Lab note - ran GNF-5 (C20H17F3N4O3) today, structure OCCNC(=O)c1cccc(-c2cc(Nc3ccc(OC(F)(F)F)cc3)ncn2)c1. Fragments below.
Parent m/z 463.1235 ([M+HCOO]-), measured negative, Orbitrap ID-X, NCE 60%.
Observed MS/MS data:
strong (>30%): 84.9902 261.0898 330.0846
medium (5-30%): 41.9981 86.0243 262.0977 264.0921 301.1082 317.1028 318.1093 331.1186 348.1214 385.0906 387.1061 417.1164
weak (<5%): 347.1134
